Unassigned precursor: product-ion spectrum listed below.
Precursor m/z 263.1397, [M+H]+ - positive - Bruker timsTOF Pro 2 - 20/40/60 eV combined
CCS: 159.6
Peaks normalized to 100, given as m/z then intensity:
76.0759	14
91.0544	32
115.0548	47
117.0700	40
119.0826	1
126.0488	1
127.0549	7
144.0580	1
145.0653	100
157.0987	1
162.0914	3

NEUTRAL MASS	262.1317
PRECURSOR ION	C14H19N2O3+
FRAGMENTS	145.0653 C10H9O+, 117.0700 C9H9+, 115.0548 C9H7+
FORMULA	C14H18N2O3
SMILES	CC(CO)NC(=O)NC(C)c1cc2ccccc2o1
